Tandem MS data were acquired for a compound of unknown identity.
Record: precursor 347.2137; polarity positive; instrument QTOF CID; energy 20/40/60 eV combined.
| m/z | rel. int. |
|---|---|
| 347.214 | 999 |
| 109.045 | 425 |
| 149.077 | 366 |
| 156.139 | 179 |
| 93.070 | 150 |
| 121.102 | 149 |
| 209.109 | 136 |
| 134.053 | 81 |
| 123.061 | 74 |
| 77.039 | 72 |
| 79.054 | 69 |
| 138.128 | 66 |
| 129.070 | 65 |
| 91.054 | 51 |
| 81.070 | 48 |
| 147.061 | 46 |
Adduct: [M+H]+
Ion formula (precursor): C20H28FN2O2+
For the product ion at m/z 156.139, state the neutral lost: C11H10FNO
Composition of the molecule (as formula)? C20H27FN2O2
Unsaturation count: 8
Structure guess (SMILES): CC1(C)CC2(CO1)CC(NC(=O)NC1CC(c3cccc(F)c3)C1)C2
